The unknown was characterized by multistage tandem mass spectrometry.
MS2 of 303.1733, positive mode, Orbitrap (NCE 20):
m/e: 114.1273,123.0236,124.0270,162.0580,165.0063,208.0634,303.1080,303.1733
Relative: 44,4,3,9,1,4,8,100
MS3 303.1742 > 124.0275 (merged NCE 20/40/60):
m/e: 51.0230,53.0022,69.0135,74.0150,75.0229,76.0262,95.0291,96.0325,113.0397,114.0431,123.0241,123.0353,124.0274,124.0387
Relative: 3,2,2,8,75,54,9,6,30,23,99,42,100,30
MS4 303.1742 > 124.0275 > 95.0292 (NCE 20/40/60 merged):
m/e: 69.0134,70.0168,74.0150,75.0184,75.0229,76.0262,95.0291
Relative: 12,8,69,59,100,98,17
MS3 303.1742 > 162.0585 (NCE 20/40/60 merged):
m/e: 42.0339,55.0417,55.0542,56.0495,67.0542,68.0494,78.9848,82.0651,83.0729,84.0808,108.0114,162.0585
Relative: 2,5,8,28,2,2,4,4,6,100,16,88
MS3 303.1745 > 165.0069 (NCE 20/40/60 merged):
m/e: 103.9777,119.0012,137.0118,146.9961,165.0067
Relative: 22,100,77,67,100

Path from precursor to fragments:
C14H27N2O3S+ -(C8H15NO)-> C6H12NO2S+
1. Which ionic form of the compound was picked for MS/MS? [M+H]+
2. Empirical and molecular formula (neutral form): C14H26N2O3S
3. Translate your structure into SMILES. C1C(C)CN(C(=O)C2CCCN(S(C)(=O)=O)C2)CC1C
